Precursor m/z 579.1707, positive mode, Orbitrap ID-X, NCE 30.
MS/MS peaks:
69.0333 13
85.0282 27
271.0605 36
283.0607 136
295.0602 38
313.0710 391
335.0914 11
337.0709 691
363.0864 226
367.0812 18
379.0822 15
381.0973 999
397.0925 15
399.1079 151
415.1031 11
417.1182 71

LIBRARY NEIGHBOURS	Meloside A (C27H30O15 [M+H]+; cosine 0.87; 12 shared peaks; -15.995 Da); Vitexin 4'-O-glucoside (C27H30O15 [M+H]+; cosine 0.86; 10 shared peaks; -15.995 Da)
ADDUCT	[M+H]+
CANDIDATE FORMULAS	C27H30O14 (-0.2 ppm), C26H27N8O4PS (+3.6 ppm), C21H32ClFN8O4S2 (-4.5 ppm); 402 CHNOPSFCl formulas within 5 ppm
FORMULA	C27H30O14
FRAGMENTS	399.1079 C21H19O8+; 381.0973 C21H17O7+; 363.0864 C21H15O6+; 337.0709 C19H13O6+; 313.0710 C17H13O6+
SMILES	CC1OC(Oc2cc(O)c3c(=O)cc(-c4ccc(O)cc4)oc3c2C2OC(CO)C(O)C(O)C2O)C(O)C(O)C1O
